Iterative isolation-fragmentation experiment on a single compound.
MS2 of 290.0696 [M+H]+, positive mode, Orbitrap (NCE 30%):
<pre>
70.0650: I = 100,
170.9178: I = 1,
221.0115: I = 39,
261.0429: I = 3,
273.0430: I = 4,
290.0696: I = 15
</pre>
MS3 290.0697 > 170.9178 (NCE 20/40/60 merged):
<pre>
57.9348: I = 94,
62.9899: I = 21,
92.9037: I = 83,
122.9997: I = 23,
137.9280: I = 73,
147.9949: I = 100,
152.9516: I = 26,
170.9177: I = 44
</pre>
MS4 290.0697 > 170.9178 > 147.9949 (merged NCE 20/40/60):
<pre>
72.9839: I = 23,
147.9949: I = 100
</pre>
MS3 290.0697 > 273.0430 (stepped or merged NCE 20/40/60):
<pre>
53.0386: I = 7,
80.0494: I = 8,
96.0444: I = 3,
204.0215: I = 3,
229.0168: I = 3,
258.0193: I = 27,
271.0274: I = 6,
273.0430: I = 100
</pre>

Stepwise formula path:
C14H13ClN3O2+ -(H3N)-> C14H10ClN2O2+
{"formula": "C14H12ClN3O2", "smiles": "N1CCCC1c1nc(=O)c2oc3ccc(Cl)cc3c2[nH]1", "name": "8-chloro-2-[(2S)-pyrrolidin-2-yl]-[1]benzofuro[3,2-d]pyrimidin-4-ol"}
